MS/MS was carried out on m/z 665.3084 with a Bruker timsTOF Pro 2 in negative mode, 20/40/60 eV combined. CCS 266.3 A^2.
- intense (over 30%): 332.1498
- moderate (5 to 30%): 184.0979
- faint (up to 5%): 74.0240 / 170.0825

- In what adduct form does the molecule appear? [2M-H]-
- Formula: C18H23NO5
- SMILES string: O=C(COCCc1ccccc1)N1CC2COCCC2(C(=O)O)C1
